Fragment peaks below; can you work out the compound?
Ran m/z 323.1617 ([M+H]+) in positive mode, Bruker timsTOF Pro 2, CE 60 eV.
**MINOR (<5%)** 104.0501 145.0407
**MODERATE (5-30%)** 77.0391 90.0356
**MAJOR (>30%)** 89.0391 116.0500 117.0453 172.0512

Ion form [M+H]+; neutral M computed as 323.1617 - 1.0073 = 322.1544.
Mass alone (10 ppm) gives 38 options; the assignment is C17H18N6O, error +0.7 ppm, RDBE 12.
Given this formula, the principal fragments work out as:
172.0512 C9H6N3O+, loss of C8H13N3
117.0453 C7H5N2+, loss of C10H14N4O
116.0500 C8H6N+, loss of C9H13N5O
90.0356 C6H4N+, loss of C11H15N5O
77.0391 C6H5+, loss of C11H14N6O; phenyl
All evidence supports C17H18N6O with the connectivity Cc1cnn(C2CCN(C(=O)c3cnn(-c4ccccc4)n3)C2)c1.
